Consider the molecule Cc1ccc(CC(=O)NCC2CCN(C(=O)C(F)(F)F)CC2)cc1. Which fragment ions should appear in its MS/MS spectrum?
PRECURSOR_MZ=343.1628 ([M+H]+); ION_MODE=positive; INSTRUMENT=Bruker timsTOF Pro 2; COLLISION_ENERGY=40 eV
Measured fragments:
n          ProductMz  rel_int    label
-------------------------------------------
1          77.039     0.04       C6H5+
2          79.054     0.06       C6H7+
3          81.070     0.11       C6H9+
4          103.054    0.03       C8H7+
5          105.070    1.00       C8H9+
6          126.017    0.02       C3H3F3NO+
7          140.032    0.04       C4H5F3NO+
8          194.079    0.52       C8H11F3NO+
9          211.106    0.03       C8H14F3N2O+
CCS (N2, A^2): 174.9
